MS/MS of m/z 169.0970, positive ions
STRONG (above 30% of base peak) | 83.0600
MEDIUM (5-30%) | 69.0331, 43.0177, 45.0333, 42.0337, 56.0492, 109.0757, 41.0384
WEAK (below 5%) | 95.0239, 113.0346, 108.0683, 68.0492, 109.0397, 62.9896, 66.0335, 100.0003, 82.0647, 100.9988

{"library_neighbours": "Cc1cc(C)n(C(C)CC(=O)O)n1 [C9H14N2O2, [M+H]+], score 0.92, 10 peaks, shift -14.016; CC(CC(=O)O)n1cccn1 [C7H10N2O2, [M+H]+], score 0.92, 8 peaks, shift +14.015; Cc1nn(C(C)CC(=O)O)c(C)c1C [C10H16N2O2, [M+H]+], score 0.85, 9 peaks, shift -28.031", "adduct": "[M+H]+", "neutral_mass": "168.0899", "formula": "C8H12N2O2", "smiles": "c1cc(C)nn1C(C)CC(=O)O", "instrument": "Orbitrap ID-X", "collision_energy": "NCE 60%"}
